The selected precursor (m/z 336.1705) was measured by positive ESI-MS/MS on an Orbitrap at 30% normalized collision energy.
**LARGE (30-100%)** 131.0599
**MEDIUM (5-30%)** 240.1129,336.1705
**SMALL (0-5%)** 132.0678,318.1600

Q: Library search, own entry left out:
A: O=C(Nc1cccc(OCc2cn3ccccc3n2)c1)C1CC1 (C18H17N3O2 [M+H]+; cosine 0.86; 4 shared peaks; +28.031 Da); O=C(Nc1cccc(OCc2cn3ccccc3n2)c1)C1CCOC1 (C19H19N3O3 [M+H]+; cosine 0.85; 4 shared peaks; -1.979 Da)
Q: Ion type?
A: [M+H]+
Q: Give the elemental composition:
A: C20H21N3O2
Q: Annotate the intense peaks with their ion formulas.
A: 318.1600 C20H20N3O+; 240.1129 C14H14N3O+; 132.0678 C8H8N2+; 131.0599 C8H7N2+
Q: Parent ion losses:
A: H2O (water) to 318.1600
Q: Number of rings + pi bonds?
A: 12
Q: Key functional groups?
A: amide; benzene ring; pyridine; imidazole
Q: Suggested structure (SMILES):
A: c1ccc(OCc2cn3ccccc3n2)cc1NC(=O)C1CCCC1
